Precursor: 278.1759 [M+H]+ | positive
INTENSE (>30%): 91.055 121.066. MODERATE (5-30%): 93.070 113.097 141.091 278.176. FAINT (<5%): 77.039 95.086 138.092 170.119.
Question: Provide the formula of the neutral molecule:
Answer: C16H23NO3
Question: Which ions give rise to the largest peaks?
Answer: 141.091 C8H13O2+, 121.066 C8H9O+, 113.097 C7H13O+, 93.070 C7H9+, 91.055 C7H7+
Question: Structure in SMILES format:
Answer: CCC1OCCCC1C(=O)NCc1ccccc1OC
Question: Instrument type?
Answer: Bruker timsTOF Pro 2
Question: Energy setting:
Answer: stepped 20/40/60 eV
Question: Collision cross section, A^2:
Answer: 164.6
